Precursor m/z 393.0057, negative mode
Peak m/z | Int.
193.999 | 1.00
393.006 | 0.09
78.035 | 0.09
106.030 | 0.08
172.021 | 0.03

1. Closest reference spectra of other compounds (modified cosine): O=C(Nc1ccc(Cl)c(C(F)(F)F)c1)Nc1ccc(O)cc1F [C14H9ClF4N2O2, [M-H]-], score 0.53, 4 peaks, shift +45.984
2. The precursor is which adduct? [M-H]-
3. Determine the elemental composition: C15H8ClF5N2O3
4. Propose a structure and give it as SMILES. O=C(Nc1ccc2c(c1)OC(F)(F)O2)Nc1ccc(Cl)c(C(F)(F)F)c1
5. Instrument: Orbitrap ID-X, MSn scans merged into one pseudo-MS2
6. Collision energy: stepped or merged NCE 15/20/30/40/60
